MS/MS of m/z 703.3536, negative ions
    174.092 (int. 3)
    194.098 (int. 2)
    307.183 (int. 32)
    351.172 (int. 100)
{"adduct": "[2M-H]-", "formula": "C18H25FN2O4", "smiles": "CC(C)CC(=O)Nc1ccc(C(=O)NC(CC(C)C)C(=O)O)cc1F", "instrument": "Bruker timsTOF Pro 2", "collision_energy": "40 eV", "ccs": "275.3"}
